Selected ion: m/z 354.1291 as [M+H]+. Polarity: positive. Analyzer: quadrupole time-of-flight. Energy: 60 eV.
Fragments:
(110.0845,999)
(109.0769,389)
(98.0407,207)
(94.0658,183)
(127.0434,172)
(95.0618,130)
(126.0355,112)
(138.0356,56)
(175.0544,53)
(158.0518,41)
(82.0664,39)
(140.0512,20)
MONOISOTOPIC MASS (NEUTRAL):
353.1209
Ion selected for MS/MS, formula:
C16H21FN3O3S+
Peak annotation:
138.0356 C7H5FNO+; 126.0355 C6H5FNO+; 110.0845 C6H10N2+; 98.0407 C5H5FN+
Label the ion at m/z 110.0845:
C6H10N2+
Assign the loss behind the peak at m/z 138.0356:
C9H16N2O2S
Give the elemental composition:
C16H20FN3O3S
DBE:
8
Substructures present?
aniline nitrogen; sulfonamide; benzene ring; pyrazole; aryl fluoride
Predicted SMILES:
Cc1nn(C)c(C)c1S(=O)(=O)Nc1cc(F)ccc1OCC1CC1
